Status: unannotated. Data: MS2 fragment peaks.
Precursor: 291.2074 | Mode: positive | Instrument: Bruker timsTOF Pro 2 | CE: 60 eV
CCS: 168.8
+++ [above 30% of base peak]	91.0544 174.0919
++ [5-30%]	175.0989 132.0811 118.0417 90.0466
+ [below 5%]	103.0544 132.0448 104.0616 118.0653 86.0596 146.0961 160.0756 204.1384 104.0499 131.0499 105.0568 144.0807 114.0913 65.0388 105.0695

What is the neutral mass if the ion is [M+H]+? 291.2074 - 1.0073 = 290.2001 Da.
We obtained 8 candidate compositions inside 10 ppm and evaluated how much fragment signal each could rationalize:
C17H26N2O2 +2.4 ppm, 99%
C12H27ClN6 +5.3 ppm, 22%
C10H23FN8O +7.7 ppm, 36%
In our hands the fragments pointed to C17H26N2O2: +2.4 ppm, RDBE 6.
My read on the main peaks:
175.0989 C11H13NO+, loss of C6H14NO
174.0919 C11H12NO+, loss of C6H15NO
132.0811 C9H10N+, loss of C8H17NO2
118.0417 C8H6O+, loss of C9H21N2O
91.0544 C7H7+, loss of C10H20N2O2; benzyl/tropylium
Which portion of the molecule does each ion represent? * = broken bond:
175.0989 *N(C)C(=O)C(CC)c1ccccc1
174.0919 *N(C)C(=O)C(CC)c1ccccc1
118.0417 *C(=O)C(*)c1ccccc1
91.0544 *C(*)c1ccccc1
Thus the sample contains N-methyl-N-[2-(morpholin-4-yl)ethyl]-2-phenylbutanamide (C17H26N2O2), drawn as CCC(C(=O)N(C)CCN1CCOCC1)c1ccccc1.
